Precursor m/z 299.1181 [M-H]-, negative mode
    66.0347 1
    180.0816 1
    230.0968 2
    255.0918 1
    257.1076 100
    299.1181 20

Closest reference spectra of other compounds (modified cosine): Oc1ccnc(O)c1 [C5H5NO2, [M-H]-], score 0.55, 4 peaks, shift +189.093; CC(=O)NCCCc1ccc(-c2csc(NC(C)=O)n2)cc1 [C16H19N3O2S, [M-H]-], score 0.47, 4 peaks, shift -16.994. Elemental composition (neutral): C20H16N2O. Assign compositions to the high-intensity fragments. 257.1076 C18H13N2-. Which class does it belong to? Indoles and derivatives / Carbazoles. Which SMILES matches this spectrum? CC(=O)Nc1ccccc1-c1cccc2c1[nH]c1ccccc12. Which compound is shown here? GeA-69. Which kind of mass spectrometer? Orbitrap ID-X, MSn scans merged into one pseudo-MS2. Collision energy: merged NCE 20/30/40/60.
